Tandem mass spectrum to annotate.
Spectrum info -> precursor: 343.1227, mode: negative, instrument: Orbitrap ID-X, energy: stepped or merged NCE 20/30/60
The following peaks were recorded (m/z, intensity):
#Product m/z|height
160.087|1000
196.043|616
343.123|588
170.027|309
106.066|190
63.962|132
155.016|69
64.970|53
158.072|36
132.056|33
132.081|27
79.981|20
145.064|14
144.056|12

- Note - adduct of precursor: [M-H]-
- Determine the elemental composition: C17H20N4O2S
- Inferred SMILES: Cc1cc2ncc(CCCNS(=O)(=O)c3cccc(C)c3)cn2n1
